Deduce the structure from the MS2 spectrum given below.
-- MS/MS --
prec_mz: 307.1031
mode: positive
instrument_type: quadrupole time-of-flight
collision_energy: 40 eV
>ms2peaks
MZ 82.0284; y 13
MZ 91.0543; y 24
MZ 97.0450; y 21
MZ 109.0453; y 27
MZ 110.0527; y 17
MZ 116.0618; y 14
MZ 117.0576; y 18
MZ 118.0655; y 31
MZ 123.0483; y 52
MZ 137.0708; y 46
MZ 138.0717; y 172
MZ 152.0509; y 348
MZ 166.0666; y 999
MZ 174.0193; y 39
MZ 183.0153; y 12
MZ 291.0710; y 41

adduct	[M+H]+
neutral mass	306.0951
precursor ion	C14H16FN4OS+
fragments	291.0710 C13H12FN4OS+; 166.0666 C9H9FNO+; 152.0509 C8H7FNO+; 138.0717 C8H9FN+; 123.0483 C7H6FN+; 118.0655 C8H8N+
diagnostic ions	109.0453 = fluorobenzyl
formula	C14H15FN4OS
rdbe	9
groups	amide, aniline nitrogen, benzene ring, aryl fluoride
smiles	CN(C)c1ccc(C(=O)Nc2nnc(C3CC3)s2)cc1F
